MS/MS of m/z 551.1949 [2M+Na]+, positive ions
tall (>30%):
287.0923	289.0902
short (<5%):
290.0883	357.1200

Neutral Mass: 264.1029
Formula: C14H17ClN2O
Precursor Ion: C28H34Cl2N4NaO2+
Instrument: Bruker timsTOF Pro 2
Collision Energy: 20 eV
Ccs: 243.8
